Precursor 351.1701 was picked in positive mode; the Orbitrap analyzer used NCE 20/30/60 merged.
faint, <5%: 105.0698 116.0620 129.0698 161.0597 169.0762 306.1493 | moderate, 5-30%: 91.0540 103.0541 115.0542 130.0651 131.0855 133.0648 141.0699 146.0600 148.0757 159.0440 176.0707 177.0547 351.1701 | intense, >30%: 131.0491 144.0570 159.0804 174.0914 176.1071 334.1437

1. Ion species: [M+H]+
2. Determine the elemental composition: C21H22N2O3
3. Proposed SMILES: NC(=O)c1ccccc1CCC(=O)N1Cc2ccc(O)cc2C2(CC2)C1
